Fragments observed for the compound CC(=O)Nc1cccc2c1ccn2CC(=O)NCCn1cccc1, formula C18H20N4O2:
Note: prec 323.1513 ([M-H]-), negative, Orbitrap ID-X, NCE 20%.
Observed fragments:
major | 323.1501 [C18H19N4O2-]
moderate | 66.0343 [C4H4N-] 187.0866 [C11H11N2O-]
minor | 173.0711 [C10H9N2O-] 256.1080 [C14H14N3O2-]
